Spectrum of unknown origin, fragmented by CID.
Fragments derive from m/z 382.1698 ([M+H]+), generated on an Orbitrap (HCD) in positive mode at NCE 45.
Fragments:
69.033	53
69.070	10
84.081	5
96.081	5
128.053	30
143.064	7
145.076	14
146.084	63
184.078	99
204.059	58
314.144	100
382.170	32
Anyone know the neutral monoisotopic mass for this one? 381.1623. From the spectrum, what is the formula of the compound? C20H23N5OS. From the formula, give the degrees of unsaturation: 12. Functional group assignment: amide, aniline nitrogen, benzene ring, piperidine, imidazole. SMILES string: Cc1ccc(-c2nc3sc(N4CCCCC4)nn3c2NC(=O)C2CC2)cc1. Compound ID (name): N-[6-(4-METHYLPHENYL)-2-(PIPERIDIN-1-YL)IMIDAZO[2,1-B][1,3,4]THIADIAZOL-5-YL]CYCLOPROPANECARBOXAMIDE.
